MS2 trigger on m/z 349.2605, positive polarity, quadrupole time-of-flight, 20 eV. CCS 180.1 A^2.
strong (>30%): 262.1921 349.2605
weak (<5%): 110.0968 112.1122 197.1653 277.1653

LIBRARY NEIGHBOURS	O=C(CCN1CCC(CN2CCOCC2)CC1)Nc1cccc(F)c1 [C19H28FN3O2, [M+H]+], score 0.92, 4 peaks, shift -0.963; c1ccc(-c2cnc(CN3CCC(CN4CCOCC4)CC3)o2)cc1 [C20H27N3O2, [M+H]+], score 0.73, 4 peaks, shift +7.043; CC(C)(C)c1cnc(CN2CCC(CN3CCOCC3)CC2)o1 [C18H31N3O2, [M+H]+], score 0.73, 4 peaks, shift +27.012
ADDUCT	[M+H]+
FORMULA	C19H32N4O2
FRAGMENTS	262.1921 C15H24N3O+
RDBE	6
NAME	4-[(1-{[(2R,3S)-2-(1-methyl-1H-pyrazol-5-yl)oxolan-3-yl]methyl}piperidin-4-yl)methyl]morpholine
SMILES	Cn1nccc1C1OCCC1CN1CCC(CN2CCOCC2)CC1
